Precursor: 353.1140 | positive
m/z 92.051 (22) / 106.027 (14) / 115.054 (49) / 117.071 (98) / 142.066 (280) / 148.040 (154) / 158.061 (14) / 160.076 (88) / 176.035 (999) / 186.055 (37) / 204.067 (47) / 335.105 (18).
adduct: [M+H]+
formula: C19H16N2O5
precursor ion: C19H17N2O5+
fragments: 204.067 C11H10NO3+; 186.055 C11H8NO2+; 176.035 C9H6NO3+; 160.076 C10H10NO+; 148.040 C8H6NO2+; 142.066 C10H8N+; 117.071 C9H9+; 115.054 C9H7+
smiles: c12ccc(C(=O)O)cc1CN(C(=O)c1ccc3c(c1)NC(=O)CO3)CC2
instrument: Bruker timsTOF Pro 2
collision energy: 40 eV
ccs: 186.9
